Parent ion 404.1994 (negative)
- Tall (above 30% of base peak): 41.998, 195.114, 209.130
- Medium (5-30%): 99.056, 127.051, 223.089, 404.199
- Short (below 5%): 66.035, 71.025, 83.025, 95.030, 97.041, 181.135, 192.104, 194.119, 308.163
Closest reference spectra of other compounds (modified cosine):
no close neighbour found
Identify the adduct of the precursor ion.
[M-H]-
Formula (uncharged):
C21H28FN3O4
What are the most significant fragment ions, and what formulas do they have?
223.089 C11H12FN2O2-; 209.130 C11H17N2O2-; 195.114 C10H15N2O2-; 127.051 C5H7N2O2-; 99.056 C4H7N2O-; 41.998 CNO-
Class-specific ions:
41.998 = cyanate
Structure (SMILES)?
CC1CC(C)CC2(C1)NC(=O)N(CC(=O)NC(C)C(O)c1ccc(F)cc1)C2=O
MS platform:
Orbitrap ID-X, MSn scans merged into one pseudo-MS2
Collision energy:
stepped or merged NCE 20/40/45/60
